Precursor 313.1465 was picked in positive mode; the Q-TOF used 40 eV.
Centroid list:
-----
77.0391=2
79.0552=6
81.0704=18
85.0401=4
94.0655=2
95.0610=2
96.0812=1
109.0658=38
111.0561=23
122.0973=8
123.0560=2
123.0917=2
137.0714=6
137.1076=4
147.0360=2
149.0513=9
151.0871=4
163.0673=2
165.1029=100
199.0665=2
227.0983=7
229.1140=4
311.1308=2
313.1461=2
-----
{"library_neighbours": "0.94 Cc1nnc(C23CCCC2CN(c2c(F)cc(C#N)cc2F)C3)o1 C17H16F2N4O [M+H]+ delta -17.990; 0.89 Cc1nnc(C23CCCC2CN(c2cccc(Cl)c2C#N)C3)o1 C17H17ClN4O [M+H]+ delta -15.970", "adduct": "[M+H]+", "candidate_formulas": "C17H17FN4O (+1.9 ppm), C13H26Cl2N2O2 (+6.7 ppm), C12H26ClN2O3P (+7.3 ppm), C11H22ClFN4O3 (+8.9 ppm); 36 CHNOPSFCl formulas within 10 ppm", "formula": "C17H17FN4O", "fragments": "165.1029 C9H13N2O+, 111.0561 C5H7N2O+, 81.0704 C6H9+", "smiles": "Cc1nnc(C23CCCC2CN(c2ccc(C#N)cc2F)C3)o1"}
